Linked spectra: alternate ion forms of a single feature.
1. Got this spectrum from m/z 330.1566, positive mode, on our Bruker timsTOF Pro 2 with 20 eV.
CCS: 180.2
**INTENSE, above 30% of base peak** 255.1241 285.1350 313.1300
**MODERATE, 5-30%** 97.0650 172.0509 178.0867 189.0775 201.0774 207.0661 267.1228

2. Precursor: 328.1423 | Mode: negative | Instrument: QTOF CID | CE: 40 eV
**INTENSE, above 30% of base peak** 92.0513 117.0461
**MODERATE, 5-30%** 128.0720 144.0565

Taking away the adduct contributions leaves 329.1493 from 330.1566 as [M+H]+; 329.1496 from 328.1423 as [M-H]-.
FORMULA: C16H19N5O3
FRAGMENTS: from the [M+H]+ precursor, 313.1300 C16H17N4O3+; 285.1350 C15H17N4O2+; 255.1241 C14H15N4O+; 189.0775 C9H9N4O+; 97.0650 C6H9O+
SMILES: n1cc(C(=O)NCC2(C(N)=O)CCOCC2)nn1-c1ccccc1
